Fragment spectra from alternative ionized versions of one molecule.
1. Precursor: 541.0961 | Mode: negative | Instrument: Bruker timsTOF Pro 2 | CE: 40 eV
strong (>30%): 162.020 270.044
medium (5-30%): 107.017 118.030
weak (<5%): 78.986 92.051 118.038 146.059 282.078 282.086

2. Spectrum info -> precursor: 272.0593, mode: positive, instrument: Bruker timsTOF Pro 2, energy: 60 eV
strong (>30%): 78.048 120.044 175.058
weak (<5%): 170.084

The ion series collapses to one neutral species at 271.0517 from 541.0961 as [2M-H]-, 271.0520 from 272.0593 as [M+H]+.
1. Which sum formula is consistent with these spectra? C11H13NO5S
2. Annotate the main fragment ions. from the [2M-H]- precursor, 270.044 C11H12NO5S-, 162.020 C8H4NO3-, 118.030 C7H4NO-, 107.017 C3H7O2S-
3. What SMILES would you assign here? CC(C(=O)Nc1cccc(C(=O)O)c1)S(C)(=O)=O
